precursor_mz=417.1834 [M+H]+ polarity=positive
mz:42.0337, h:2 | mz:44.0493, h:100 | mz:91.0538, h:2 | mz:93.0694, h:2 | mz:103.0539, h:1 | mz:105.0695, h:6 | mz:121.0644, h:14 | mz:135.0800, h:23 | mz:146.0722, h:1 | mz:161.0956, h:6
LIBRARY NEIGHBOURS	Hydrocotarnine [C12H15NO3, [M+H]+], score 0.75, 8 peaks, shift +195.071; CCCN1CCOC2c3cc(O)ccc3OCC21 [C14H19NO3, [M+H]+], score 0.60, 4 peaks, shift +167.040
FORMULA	C22H28N2O4S
FRAGMENTS	161.0956 C11H13O+; 135.0800 C9H11O+; 121.0644 C8H9O+; 105.0695 C8H9+; 44.0493 C2H6N+
SMILES	O=C(NC(C)c1ccc(S(=O)(=O)CC)cc1)N1CCCc2cc(OC)ccc2C1
INSTRUMENT	Orbitrap ID-X
COLLISION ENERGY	60% (normalized)
